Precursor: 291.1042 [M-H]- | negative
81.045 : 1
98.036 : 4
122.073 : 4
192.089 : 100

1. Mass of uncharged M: 292.1106
2. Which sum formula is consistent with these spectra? C12H16N6OS
3. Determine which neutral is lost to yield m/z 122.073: C6H7N3OS
4. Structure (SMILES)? CN(Cc1cnn(C)c1)C(=O)Nc1nnc(C2CC2)s1
5. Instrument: Bruker timsTOF Pro 2
6. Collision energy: 40 eV
7. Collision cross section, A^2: 173.2
